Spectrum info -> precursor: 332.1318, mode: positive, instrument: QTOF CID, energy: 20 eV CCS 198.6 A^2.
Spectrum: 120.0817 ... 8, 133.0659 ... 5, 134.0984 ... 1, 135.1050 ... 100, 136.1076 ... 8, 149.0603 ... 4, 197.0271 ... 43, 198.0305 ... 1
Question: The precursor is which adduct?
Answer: [M+H]+
Question: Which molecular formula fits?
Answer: C18H21NO3S
Question: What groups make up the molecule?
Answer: aniline nitrogen; sulfonamide; benzene ring
Question: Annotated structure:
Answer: CCc1cccc(C)c1NS(=O)(=O)c1ccc2c(c1)CC(C)O2
